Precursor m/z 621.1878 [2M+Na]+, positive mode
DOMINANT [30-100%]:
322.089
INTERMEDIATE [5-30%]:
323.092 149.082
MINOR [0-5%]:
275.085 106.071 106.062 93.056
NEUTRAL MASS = 299.0991
FORMULA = C14H18FNO3S
PRECURSOR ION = C28H36F2N2NaO6S2+
GROUPS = amide; sulfone; benzene ring; aryl fluoride
SMILES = CCN(C(=O)CS(=O)(=O)Cc1cccc(F)c1)C1CC1
INSTRUMENT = Bruker timsTOF Pro 2
COLLISION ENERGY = 60 eV
CCS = 240.8
